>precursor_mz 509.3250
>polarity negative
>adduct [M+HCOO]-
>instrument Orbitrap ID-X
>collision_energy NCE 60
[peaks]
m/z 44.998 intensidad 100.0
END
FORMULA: C27H40N6O
SMILES: CCCNc1cc(N2CCC(CCC(=O)NC3CCN(Cc4ccccc4)CC3)CC2)ncn1
